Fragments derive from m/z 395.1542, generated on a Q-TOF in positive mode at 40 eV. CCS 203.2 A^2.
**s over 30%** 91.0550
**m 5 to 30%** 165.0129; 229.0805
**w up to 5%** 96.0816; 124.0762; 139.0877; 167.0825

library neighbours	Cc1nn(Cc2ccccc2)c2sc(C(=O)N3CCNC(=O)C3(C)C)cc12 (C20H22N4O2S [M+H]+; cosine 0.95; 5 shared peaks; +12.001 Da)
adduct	[M+H]+
candidate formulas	C11H27ClN4O9 (+0.7 ppm), C21H22N4O2S (+1.5 ppm), C14H29Cl2FN2O5 (+8.0 ppm), C16H27ClN2O7 (-9.5 ppm); 142 CHNOPSFCl formulas within 10 ppm
formula	C21H22N4O2S
fragments	229.0805 C13H13N2S+; 165.0129 C7H5N2OS+; 91.0550 C7H7+
smiles	Cc1nn(Cc2ccccc2)c2sc(C(=O)N3CCCC4C(=O)NCC43)cc12
